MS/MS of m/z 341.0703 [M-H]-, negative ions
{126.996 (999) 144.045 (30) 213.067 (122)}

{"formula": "C18H15ClN2O3", "fragments": "213.067 C12H9N2O2-; 126.996 C6H4ClO-", "smiles": "O=C(NCCOc1cccc(Cl)c1)c1cc2ccccc2c(=O)[nH]1", "instrument": "Bruker timsTOF Pro 2", "collision_energy": "stepped 20/40/60 eV", "ccs": "185.3"}
